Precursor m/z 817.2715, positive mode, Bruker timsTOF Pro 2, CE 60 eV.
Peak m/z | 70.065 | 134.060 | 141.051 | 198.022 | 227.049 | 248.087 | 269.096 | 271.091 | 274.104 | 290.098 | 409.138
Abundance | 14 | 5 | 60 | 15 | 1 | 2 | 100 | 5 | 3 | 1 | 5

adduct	[2M+H]+
neutral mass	408.1319
formula	C20H22F2N2O3S
fragments	198.022 C8H8NO3S+; 141.051 C8H7F2+; 70.065 C4H8N+
diagnostic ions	70.065 = pyrrolinium (proline/pyrrolidine immonium)
smiles	c1(S(=O)(=O)N2CCCC2)ccc(C)c(C(=O)NC(C)c2ccc(F)c(F)c2)c1
name	N-[1-(3,4-difluorophenyl)ethyl]-2-methyl-5-(pyrrolidine-1-sulfonyl)benzamide
